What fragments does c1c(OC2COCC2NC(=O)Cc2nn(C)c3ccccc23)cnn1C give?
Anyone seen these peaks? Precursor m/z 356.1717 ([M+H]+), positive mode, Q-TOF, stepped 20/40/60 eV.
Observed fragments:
+++ > 30 %: 145.0768 356.1728
++ 5–30 %: 91.0549 99.0562 118.0657 167.0823 173.0717 184.1089 338.1617
+ ≤ 5 %: 111.0561 117.0582
CCS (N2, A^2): 179.9
